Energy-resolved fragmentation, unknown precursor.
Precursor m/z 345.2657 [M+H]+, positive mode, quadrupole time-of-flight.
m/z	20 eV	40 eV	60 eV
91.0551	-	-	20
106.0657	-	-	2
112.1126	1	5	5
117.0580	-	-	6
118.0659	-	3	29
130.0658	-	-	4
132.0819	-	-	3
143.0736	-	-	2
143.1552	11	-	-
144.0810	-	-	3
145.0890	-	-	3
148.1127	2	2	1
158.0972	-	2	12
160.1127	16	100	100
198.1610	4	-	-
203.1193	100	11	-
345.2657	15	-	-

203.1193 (C12H15N2O+) dominates at low energy and 160.1127 (C11H14N+) at high energy.
Identify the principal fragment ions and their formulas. 203.1193 C12H15N2O+; 160.1127 C11H14N+; 158.0972 C11H12N+; 143.1552 C8H19N2+; 118.0659 C8H8N+; 91.0551 C7H7+. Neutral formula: C20H32N4O. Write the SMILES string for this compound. CCN1CCC(N(C)C(=O)NCc2ccccc2N2CCCC2)CC1.
